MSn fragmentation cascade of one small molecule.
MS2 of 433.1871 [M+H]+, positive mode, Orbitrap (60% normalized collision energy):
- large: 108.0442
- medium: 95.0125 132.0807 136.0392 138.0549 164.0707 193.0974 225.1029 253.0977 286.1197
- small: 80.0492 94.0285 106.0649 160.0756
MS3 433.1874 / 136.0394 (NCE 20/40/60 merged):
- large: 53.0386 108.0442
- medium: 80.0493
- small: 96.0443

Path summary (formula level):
C24H25N4O4+, minus C17H19N3O2 gives C7H6NO2+
Q: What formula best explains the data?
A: C24H24N4O4
Q: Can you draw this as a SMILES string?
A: O=C(c1ccco1)N1CCN(C(=O)c2cccn2CC(=O)N2CCc3ccccc32)CC1
